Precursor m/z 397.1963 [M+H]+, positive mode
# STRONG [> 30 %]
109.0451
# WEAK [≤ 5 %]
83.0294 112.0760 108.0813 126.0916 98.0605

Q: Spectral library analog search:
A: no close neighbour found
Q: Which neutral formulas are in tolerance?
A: C13H29N6O6P (+1.0 ppm), C20H29FN2O3S (+1.8 ppm), C18H31F3N2S2 (+2.4 ppm), C19H34ClFO3S (-2.8 ppm), C17H31ClF2N4S (-9.0 ppm); 88 CHNOPSFCl formulas within 10 ppm
Q: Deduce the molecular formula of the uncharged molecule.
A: C20H29FN2O3S
Q: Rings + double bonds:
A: 7
Q: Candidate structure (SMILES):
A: CN=S1(=O)CCC2(CC1)CN(C(=O)C(C)CCc1ccccc1F)CCO2
Q: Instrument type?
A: Bruker timsTOF Pro 2
Q: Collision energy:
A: 60 eV
Q: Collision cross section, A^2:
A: 192.9
